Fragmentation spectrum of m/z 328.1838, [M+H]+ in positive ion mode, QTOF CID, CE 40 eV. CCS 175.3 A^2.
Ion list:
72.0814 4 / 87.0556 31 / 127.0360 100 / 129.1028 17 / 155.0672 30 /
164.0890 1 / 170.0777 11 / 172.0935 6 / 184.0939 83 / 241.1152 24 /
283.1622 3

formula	C16H23F2N3O2
smiles	c1ccc(F)c(CC(C)NC(=O)CN(CC(N)=O)C(C)C)c1F
